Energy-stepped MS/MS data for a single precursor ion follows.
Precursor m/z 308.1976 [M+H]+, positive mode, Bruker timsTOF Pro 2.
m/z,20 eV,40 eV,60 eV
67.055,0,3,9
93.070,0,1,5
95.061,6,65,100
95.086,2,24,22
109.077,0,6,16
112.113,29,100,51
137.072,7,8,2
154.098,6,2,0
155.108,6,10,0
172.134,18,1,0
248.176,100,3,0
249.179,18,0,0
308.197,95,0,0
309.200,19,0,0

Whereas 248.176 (C14H22N3O+) is the most intense fragment under gentle conditions, 95.061 (C5H7N2+) prevails under harsh ones.
Give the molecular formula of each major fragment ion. 248.176 C14H22N3O+; 172.134 C9H18NO2+; 112.113 C7H14N+; 109.077 C6H9N2+; 95.086 C7H11+; 95.061 C5H7N2+. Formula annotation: C16H25N3O3. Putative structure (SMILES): COC(=O)C1(NC(=O)CCc2ccnn2C)CCCCCC1.
